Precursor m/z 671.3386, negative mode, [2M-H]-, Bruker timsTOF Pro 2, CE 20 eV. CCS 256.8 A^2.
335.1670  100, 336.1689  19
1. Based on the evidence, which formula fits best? C15H24N6OS
2. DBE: 7
